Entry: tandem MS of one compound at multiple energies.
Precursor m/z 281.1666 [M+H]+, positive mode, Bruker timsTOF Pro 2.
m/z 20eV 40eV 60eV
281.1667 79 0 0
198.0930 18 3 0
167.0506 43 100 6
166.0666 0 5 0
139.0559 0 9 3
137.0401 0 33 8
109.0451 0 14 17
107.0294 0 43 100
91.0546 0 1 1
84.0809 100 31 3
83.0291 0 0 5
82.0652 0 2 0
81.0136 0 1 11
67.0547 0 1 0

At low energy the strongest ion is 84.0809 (C5H10N+), but at high energy 107.0294 (C7H4F+) outgrows it.
1. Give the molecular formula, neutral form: C15H21FN2O2
2. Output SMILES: COCc1cc(C(=O)N(C)C2CCNCC2)ccc1F
